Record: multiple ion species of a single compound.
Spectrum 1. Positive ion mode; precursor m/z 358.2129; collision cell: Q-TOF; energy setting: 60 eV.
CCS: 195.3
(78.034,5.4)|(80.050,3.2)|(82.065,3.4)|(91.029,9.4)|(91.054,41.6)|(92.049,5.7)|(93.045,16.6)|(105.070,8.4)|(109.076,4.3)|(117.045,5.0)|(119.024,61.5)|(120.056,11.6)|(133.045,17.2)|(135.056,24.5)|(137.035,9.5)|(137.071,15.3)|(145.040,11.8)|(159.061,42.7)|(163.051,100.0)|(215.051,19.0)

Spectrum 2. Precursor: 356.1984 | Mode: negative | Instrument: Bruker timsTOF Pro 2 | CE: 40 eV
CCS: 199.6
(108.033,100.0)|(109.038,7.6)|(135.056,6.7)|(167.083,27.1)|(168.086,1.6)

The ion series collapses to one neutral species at 357.2056 from 358.2129 as [M+H]+, 357.2057 from 356.1984 as [M-H]-.
1. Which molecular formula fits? C20H27N3O3
2. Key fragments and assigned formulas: from the [M+H]+ precursor, 163.051 C8H7N2O2+; 135.056 C7H7N2O+; 119.024 C6H3N2O+; 93.045 C5H5N2+; 91.054 C7H7+
3. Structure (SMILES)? N(C(=O)NC(CC(C)C)c1ccccc1)c1ccc(=O)n(CCOC)c1
